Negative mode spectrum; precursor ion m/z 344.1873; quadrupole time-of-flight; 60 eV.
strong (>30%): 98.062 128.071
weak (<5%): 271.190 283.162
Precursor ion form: [M-H]-
Candidate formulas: C20H27NO4 (+1.6 ppm), C18H29F2NOS (+2.3 ppm), C15H28ClN5O2 (+4.1 ppm), C18H24FN5O (-5.5 ppm), C20H28ClN3 (-7.5 ppm); 28 CHNOPSFCl formulas within 10 ppm
What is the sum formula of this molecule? C20H27NO4
Which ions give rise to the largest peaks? 128.071 C6H10NO2-; 98.062 C5H8NO-
SMILES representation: CC1(C)CCc2ccccc2C(NC(=O)C2(C(=O)O)CCOCC2)C1
